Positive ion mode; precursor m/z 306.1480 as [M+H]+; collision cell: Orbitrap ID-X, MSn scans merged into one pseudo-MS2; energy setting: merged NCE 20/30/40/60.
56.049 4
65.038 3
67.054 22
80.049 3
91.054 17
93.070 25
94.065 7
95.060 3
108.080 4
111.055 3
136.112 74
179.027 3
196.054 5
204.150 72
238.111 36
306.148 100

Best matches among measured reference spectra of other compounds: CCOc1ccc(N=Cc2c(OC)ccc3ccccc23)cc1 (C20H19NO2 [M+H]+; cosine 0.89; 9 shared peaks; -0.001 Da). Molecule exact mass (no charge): 305.1407. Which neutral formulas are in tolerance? C15H20ClN5 (0.0 ppm), C15H19F4NO (+1.5 ppm), C9H21F2N3O6 (+2.9 ppm), C14H24ClNO4 (+4.4 ppm); 13 CHNOPSFCl formulas within 5 ppm. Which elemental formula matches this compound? C15H20ClN5. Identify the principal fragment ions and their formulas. 238.111 C12H17ClN3+, 204.150 C12H18N3+, 136.112 C9H14N+. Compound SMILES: Clc1cnn(C2CC3CCC(C2)N3CCn2cccn2)c1.
